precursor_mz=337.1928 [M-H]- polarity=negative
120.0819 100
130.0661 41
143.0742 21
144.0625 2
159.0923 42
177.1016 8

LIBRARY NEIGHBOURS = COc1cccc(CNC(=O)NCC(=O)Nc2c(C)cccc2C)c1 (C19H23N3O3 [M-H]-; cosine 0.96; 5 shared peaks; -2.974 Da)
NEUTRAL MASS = 338.1994
CANDIDATE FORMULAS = C14H26N8S (-0.1 ppm), C15H32Cl2N4 (-1.0 ppm), C21H26N2O2 (+1.9 ppm), C16H27ClN6 (+4.4 ppm); 30 CHNOPSFCl formulas within 10 ppm
FORMULA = C21H26N2O2
FRAGMENTS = 177.1016 C10H13N2O-, 159.0923 C10H11N2-, 143.0742 C10H9N-, 130.0661 C9H8N-, 120.0819 C8H10N-
SMILES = CCCC(C(=O)NCC(=O)Nc1c(C)cccc1C)c1ccccc1
INSTRUMENT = Bruker timsTOF Pro 2
COLLISION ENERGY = 60 eV
CCS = 192.0
